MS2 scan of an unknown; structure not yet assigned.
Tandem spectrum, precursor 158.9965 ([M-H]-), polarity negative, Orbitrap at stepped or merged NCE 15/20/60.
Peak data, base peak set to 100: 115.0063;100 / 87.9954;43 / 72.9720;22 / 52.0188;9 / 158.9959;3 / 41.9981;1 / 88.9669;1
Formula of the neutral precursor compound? C5H5ClN2O2. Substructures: carboxylic acid, pyrazole, aryl chloride. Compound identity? 4-chloro-1-methyl-1H-pyrazole-5-carboxylic acid. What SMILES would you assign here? c1nn(C)c(C(=O)O)c1Cl.
